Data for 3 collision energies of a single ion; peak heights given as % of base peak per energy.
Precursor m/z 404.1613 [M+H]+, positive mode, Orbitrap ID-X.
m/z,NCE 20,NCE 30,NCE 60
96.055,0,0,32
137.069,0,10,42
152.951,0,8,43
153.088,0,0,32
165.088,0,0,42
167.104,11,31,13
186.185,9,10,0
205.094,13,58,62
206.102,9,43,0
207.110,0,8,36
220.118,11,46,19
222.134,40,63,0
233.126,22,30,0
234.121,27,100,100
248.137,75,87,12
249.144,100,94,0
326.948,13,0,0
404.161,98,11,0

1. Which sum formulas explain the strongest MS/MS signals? 248.137 C9H14N9+, 234.121 C8H12N9+, 233.126 C9H13N8+, 207.110 C7H11N8+, 205.094 C7H9N8+
2. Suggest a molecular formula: C16H21N9O2S
3. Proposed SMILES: Cc1ccc(S(=O)(=O)N(c2nc(N(C)C)nc(N(C)C)n2)n2cnnc2)cc1
4. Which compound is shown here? N-[4,6-bis(dimethylamino)-1,3,5-triazin-2-yl]-4-methyl-N-(4H-1,2,4-triazol-4-yl)benzenesulfonamide
